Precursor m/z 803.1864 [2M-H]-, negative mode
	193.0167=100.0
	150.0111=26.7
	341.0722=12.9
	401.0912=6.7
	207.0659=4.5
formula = C20H19ClN2O5
precursor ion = C40H37Cl2N4O10-
fragments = 401.0912 C20H18ClN2O5-; 207.0659 C11H11O4-; 193.0167 C9H6ClN2O-; 150.0111 C8H5ClN-
rdbe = 12
smiles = COc1ccc(C(CC(=O)O)NC(=O)c2[nH]c3ccccc3c2Cl)cc1OC
instrument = Bruker timsTOF Pro 2
collision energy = 60 eV
ccs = 269.3
